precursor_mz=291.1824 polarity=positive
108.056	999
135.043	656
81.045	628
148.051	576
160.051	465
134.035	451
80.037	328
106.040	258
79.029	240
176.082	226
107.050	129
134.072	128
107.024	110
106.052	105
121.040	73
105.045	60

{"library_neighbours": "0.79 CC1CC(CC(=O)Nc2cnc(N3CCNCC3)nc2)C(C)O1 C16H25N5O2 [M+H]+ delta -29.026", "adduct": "[M+H]+", "neutral_mass": "290.1743", "formula": "C15H22N4O2", "fragments": "160.051 C8H6N3O+; 148.051 C7H6N3O+; 134.035 C6H4N3O+; 108.056 C5H6N3+; 81.045 C4H5N2+", "smiles": "CCOC1CC(NC(=O)Nc2cnc(CC3CC3)nc2)C1", "instrument": "Bruker timsTOF Pro 2", "collision_energy": "60 eV", "ccs": "180.8"}
